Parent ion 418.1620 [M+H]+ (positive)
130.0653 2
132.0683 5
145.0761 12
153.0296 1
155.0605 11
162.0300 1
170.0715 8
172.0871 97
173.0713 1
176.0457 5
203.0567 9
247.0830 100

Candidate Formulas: C21H19N7O3 (-0.5 ppm), C20H27Cl2F2N3 (-0.7 ppm), C18H28NO8P (-1.3 ppm), C15H25Cl2N9O (-2.8 ppm), C15H29FNO9P (-4.0 ppm); 74 CHNOPSFCl formulas within 5 ppm
Formula: C21H19N7O3
Fragments: 247.0830 C11H11N4O3+; 172.0871 C10H10N3+; 155.0605 C10H7N2+
Class: Pyridines and derivatives / Bipyridines and oligopyridines
Smiles: Nc1ccc(-c2cccc(C(=O)Nc3cnc4nc(N5CCOCC5)oc4c3)n2)cn1
Instrument: Orbitrap ID-X
Collision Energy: NCE 60
